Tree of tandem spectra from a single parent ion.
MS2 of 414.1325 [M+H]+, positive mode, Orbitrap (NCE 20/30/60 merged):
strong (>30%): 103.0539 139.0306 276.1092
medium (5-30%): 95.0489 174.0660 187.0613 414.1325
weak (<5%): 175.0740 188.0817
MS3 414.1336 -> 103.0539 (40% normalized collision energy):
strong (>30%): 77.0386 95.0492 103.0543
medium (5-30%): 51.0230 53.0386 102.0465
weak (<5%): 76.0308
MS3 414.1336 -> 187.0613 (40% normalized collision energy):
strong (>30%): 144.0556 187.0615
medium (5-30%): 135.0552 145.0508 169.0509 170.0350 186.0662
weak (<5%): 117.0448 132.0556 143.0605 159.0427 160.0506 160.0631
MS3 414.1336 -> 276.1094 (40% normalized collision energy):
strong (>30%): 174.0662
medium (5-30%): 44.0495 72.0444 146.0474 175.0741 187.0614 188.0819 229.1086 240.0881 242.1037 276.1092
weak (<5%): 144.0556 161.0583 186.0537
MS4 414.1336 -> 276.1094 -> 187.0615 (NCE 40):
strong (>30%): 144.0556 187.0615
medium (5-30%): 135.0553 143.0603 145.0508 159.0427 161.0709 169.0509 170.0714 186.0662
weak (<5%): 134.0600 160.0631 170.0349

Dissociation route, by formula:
C20H21ClN5O3+ -(C12H14ClN5O3)-> C8H7+
C20H21ClN5O3+ -(C11H14ClNO2)-> C9H7N4O+
C20H21ClN5O3+ -(C8H7Cl)-> C12H14N5O3+ -(C3H7NO2)-> C9H7N4O+
Formula: C20H20ClN5O3
Smiles: CC(c1ccccc1Cl)N1CCN(c2cc3nc[nH]c(=O)c3cc2[N+](=O)[O-])CC1
